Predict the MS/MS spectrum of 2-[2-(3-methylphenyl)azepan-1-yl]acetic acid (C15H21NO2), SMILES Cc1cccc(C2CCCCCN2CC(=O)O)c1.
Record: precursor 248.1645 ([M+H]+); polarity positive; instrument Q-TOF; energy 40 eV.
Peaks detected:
#m/z,rel. int.,assignment
77.039,10,C6H5+
79.055,14,C6H7+
91.055,28,C7H7+
103.055,9,C8H7+
105.070,100,C8H9+
115.055,8,C9H7+
116.062,15,C9H8+
119.086,5,C9H11+
128.062,6,C10H8+
129.070,17,C10H9+
131.086,42,C10H11+
143.086,5,C11H11+
